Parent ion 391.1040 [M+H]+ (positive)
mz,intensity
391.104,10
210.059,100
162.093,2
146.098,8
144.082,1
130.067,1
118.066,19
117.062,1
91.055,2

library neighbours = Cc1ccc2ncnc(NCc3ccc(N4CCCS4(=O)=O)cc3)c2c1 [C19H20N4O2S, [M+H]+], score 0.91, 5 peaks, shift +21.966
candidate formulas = C11H16F2N10S2 (-0.4 ppm), C18H16F2N4O2S (+1.3 ppm), C15H29Cl2O3PS (+3.9 ppm); 180 CHNOPSFCl formulas within 10 ppm
formula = C18H16F2N4O2S
smiles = O=S1(=O)CCCN1c1ccc(CNc2ncnc3cc(F)c(F)cc23)cc1
name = 2-(4-{[(6,7-difluoroquinazolin-4-yl)amino]methyl}phenyl)-1lambda6,2-thiazolidine-1,1-dione
instrument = Bruker timsTOF Pro 2
collision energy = 20/40/60 eV combined
ccs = 191.5
